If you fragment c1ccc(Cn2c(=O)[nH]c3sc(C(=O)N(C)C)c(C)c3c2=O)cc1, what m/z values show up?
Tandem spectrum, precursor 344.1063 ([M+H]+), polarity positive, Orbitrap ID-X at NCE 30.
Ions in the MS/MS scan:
peak_mz: 46.0649 72.0439 91.0538 184.0060 299.0488 344.1062
int: 2 100 19 3 71 15
label: [C2H8N+] [C3H6NO+] [C7H7+] - [C15H11N2O3S+] [C17H18N3O3S+]
